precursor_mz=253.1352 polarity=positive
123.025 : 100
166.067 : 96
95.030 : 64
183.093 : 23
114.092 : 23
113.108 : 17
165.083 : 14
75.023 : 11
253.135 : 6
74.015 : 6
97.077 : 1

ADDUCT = [M+H]+
CANDIDATE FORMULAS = C13H17FN2O2 (+2.1 ppm), C11H22FO3P (-4.5 ppm), C16H16N2O (+6.6 ppm), C13H20N2OS (-6.8 ppm), C6H14F2N8O (+8.2 ppm); 12 CHNOPSFCl formulas within 10 ppm
FORMULA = C13H17FN2O2
FRAGMENTS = 183.093 C9H12FN2O+; 166.067 C9H9FNO+; 123.025 C7H4FO+; 114.092 C6H12NO+; 95.030 C6H4F+
SMILES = CC(C)C(=O)NCCNC(=O)c1ccc(F)cc1
INSTRUMENT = Bruker timsTOF Pro 2
COLLISION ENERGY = stepped 20/40/60 eV
CCS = 159.2
